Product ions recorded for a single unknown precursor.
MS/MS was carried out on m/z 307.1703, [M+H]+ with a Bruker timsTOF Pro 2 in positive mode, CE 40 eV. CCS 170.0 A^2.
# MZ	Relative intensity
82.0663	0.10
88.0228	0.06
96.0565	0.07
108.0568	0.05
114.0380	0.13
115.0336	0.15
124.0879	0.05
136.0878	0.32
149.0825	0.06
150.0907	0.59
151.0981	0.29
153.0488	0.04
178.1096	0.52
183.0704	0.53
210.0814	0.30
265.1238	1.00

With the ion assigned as [M+H]+, the free molecule has mass 307.1703 - 1.0073 = 306.1630.
Even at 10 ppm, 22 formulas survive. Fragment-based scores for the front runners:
C14H22N6S +1.2 ppm, 100%
C12H24FN4O2P +3.0 ppm, 94%
C13H26N2O4S +5.5 ppm, 85%
C16H23ClN4 +6.2 ppm, 92%
C14H19FN6O +8.4 ppm, 91%
C14H22N6S was retained as the molecular formula: +1.2 ppm, RDBE 7, best fragment agreement.
Fragments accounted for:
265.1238 C11H17N6S+, loss of propene (C3H6)
151.0981 C7H11N4+, loss of C7H12N2S
150.0907 C7H10N4+, loss of C7H13N2S
136.0878 C7H10N3+, loss of C7H13N3S
115.0336 C4H7N2S+, loss of C10H16N4
So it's n1(C(C)C)cnnc1C1CCN(c2nc(CC)ns2)CC1, which fits C14H22N6S.
